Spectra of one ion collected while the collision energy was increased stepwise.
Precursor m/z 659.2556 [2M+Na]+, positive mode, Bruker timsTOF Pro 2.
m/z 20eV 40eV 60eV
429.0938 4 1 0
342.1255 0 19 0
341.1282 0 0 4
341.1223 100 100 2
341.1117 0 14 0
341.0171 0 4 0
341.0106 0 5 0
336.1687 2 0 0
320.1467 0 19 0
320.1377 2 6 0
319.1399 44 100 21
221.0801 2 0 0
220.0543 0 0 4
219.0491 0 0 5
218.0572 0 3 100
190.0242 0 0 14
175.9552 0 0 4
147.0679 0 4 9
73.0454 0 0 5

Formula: C15H18N4O4
Smiles: CCn1c(=O)[nH]c(=O)c2cc(C(=O)NCC3CCOC3)cnc21
